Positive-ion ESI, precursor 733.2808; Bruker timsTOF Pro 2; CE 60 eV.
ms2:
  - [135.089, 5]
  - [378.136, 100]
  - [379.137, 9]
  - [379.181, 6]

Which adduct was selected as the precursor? [2M+Na]+. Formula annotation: C17H25NO5S.
